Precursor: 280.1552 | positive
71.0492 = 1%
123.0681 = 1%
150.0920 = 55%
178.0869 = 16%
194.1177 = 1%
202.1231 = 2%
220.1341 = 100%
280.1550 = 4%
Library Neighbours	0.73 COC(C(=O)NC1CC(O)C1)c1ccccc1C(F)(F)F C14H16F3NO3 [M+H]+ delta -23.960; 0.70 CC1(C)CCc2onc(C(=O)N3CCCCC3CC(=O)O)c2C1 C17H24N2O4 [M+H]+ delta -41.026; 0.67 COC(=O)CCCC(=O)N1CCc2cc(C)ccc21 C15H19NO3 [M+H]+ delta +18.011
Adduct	[M+H]+
Neutral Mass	279.1471
Formula	C15H21NO4
Fragments	220.1341 C13H18NO2+; 178.0869 C10H12NO2+; 150.0920 C9H12NO+
Smiles	CCCC(=O)Nc1ccc(C)c(OC(C)C(=O)OC)c1
Instrument	Bruker timsTOF Pro 2
Collision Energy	20 eV
Ccs	165.0
